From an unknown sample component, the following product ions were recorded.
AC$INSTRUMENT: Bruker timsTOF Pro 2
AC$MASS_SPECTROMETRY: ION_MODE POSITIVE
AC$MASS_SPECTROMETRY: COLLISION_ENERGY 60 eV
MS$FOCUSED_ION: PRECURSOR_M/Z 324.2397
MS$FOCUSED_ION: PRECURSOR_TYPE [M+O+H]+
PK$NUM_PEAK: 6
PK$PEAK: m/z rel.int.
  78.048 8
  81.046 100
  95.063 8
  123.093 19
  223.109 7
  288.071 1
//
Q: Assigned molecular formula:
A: C16H29N5O
Q: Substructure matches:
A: tertiary amine; urea; pyrrolidine; pyrazole
Q: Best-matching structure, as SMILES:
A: CCN(CC)C1CCN(C(=O)NCc2ccn(C(C)C)n2)C1
Q: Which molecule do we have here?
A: 3-(diethylamino)-N-{[1-(propan-2-yl)-1H-pyrazol-3-yl]methyl}pyrrolidine-1-carboxamide
